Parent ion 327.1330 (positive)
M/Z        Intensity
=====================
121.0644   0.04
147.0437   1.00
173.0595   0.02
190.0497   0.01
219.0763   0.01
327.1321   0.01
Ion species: [M+H]+
Monoisotopic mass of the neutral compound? 326.1267
Best-fit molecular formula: C18H18N2O4
Interpreted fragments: 147.0437 C9H7O2+, 121.0644 C8H9O+
Neutral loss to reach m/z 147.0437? C9H12N2O2
Suggested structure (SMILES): COc1ccc(CNC(=O)NCc2ccc(-c3ccco3)o2)cc1
Instrument: Orbitrap ID-X
Collision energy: 20% (normalized)
